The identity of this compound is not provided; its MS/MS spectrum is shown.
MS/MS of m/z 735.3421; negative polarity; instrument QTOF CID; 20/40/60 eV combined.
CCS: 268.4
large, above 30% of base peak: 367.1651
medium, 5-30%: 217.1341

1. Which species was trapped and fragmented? [2M-H]-
2. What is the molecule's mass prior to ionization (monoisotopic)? 368.1736
3. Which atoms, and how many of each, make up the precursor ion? C42H47N4O8-
4. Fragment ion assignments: 367.1651 C21H23N2O4-; 217.1341 C13H17N2O-
5. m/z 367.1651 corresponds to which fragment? C21H23N2O4-
6. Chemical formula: C21H24N2O4
7. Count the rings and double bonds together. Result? 11
8. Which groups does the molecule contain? carboxylic acid; amide; tertiary amine; benzene ring
9. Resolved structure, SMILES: c1(C(=O)O)ccc(CNC(=O)C(C)N2Cc3ccccc3OC(C)C2)cc1
